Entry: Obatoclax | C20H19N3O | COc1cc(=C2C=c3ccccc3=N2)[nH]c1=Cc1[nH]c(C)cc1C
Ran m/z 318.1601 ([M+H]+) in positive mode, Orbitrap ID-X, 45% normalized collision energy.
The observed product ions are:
|M/Z|I|label|
|---:|---:|---:|
|286.1349|100|C19H16N3+|
|288.1143|34|C18H14N3O+|
|303.1376|32|C19H17N3O+|
|318.1610|13|C20H20N3O+|
|302.1300|7|C19H16N3O+|
|185.0711|7||
|142.0650|6||
|86.0962|4||
|271.1117|4||
|259.1234|3||
|285.1269|3|C19H15N3+|
|211.0869|3|C13H11N2O+|
|169.0764|2|C11H9N2+|
